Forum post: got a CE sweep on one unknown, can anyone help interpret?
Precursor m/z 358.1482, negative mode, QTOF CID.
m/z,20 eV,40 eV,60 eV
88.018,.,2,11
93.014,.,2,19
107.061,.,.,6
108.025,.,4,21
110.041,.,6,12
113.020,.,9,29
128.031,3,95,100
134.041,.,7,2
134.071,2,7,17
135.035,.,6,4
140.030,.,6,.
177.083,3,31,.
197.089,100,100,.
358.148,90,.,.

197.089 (C10H11F2N2-) rules the low-energy spectrum, and 128.031 (C6H4F2N-) rules the high-energy one.
ADDUCT: [M-H]-
FORMULA: C18H19F2N5O
SMILES: O=C(Nc1cnc(C2CC2)nc1)N1CCN(c2cc(F)ccc2F)CC1
